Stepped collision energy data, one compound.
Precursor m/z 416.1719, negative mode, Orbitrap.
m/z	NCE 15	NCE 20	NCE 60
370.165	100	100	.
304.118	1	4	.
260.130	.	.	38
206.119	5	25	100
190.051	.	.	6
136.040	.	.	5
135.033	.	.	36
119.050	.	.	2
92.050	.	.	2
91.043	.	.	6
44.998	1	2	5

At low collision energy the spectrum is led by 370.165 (C21H24NO5-); at high energy, 206.119 (C12H16NO2-) takes over.
{"adduct": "[M+HCOO]-", "formula": "C21H25NO5", "smiles": "CCCCCOC(=O)c1ccc(NC(=O)C2C3CC4OC(=O)C2C4C3)cc1"}
